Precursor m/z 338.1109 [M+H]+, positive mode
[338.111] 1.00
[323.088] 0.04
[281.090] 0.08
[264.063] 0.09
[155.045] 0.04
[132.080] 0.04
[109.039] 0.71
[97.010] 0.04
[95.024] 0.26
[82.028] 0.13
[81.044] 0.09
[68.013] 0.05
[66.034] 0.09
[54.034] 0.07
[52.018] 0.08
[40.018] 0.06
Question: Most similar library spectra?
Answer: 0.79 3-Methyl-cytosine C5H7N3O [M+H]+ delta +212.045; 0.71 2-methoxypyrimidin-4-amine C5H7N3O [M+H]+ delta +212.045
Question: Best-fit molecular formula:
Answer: C16H14F3N3O2
Question: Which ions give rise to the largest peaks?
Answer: 132.080 C9H10N+; 109.039 C5H5N2O+; 95.024 C4H3N2O+; 81.044 C4H5N2+; 68.013 C3H2NO+; 54.034 C3H4N+; 52.018 C3H2N+; 40.018 C2H2N+
Question: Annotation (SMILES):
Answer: COc1nccc(C(=O)N2CCC(C(F)(F)F)c3ccccc32)n1
Question: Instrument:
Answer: Orbitrap ID-X, MSn scans merged into one pseudo-MS2
Question: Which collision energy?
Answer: NCE 15/20/40/45/60 merged
